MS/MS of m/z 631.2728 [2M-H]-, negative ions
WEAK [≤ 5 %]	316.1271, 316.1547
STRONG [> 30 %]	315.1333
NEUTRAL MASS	316.1399
FORMULA	C15H19F3N2O2
INSTRUMENT	Bruker timsTOF Pro 2
COLLISION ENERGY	20 eV
CCS	250.9
